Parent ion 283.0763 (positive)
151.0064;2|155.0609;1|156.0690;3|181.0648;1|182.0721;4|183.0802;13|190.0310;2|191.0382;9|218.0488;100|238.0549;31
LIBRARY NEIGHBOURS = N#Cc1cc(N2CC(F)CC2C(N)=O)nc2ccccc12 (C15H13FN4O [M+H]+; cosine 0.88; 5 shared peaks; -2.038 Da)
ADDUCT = [M+H]+
NEUTRAL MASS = 282.0684
CANDIDATE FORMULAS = C9H13ClF2N4O2 (-1.7 ppm), C12H12ClFN4O (+2.3 ppm), C14H12F2O4 (-4.8 ppm), C10H16FO6P (+7.7 ppm), C7H15ClN6O2S (+8.7 ppm); 44 CHNOPSFCl formulas within 10 ppm
FORMULA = C12H12ClFN4O
FRAGMENTS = 238.0549 C11H10ClFN3+
SMILES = N#Cc1c(N2CC(F)CC2C(N)=O)ncc(Cl)c1C
NAME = (2S,4R)-1-(5-chloro-3-cyano-4-methylpyridin-2-yl)-4-fluoropyrrolidine-2-carboxamide
INSTRUMENT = Bruker timsTOF Pro 2
COLLISION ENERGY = 40 eV
CCS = 159.4
